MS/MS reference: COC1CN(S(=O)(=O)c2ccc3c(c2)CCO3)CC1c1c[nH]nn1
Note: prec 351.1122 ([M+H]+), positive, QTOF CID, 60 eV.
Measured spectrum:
65.0395 = 0.05 C5H5+; 77.0395 = 0.06 C6H5+; 79.0550 = 0.03 C6H7+; 80.0501 = 0.13 C5H6N+; 91.0548 = 1.00 C7H7+;
107.0497 = 0.09 C7H7O+; 107.0610 = 0.09 C6H7N2+; 119.0497 = 0.92 C8H7O+; 135.0446 = 0.30; 147.0558 = 0.02
